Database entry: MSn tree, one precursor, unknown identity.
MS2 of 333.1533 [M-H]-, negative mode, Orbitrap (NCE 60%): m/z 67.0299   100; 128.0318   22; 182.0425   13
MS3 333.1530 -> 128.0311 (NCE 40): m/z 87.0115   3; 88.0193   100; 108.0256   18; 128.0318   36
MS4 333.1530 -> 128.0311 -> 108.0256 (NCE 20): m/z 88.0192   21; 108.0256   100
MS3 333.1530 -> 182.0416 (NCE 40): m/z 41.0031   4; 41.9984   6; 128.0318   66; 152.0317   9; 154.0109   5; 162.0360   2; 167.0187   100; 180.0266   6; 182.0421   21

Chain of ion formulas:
C17H19F2N4O- -(C11H15N3O)-> C6H4F2N- -(FH)-> C6H3FN-
1. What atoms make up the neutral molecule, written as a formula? C17H20F2N4O
2. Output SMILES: CC(C(=O)Nc1ccc(F)c(F)c1)N1CCCC(n2cccn2)C1
